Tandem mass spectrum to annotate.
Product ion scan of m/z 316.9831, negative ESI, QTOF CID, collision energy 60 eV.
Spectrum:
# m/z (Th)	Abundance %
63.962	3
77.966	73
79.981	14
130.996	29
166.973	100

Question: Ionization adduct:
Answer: [M-H]-
Question: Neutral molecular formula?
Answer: C11H11ClN2O3S2
Question: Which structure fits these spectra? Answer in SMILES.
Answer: c12cc(Cl)ccc1sc(S(=O)(=O)NCCC(N)=O)c2
